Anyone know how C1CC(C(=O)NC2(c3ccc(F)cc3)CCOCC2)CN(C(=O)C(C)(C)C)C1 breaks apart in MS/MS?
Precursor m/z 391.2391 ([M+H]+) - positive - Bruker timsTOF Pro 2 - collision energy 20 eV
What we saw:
| mz | Relative intensity % |
| :--- | :--- |
| 391.2395 | 5 |
| 213.1601 | 100 |
| 196.1340 | 15 |
| 179.0870 | 23 |
Collision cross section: 190.0
